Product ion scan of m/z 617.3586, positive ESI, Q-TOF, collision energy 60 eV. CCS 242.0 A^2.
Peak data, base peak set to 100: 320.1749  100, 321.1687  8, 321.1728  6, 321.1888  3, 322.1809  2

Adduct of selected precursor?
[2M+Na]+
Predicted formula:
C18H23N3O
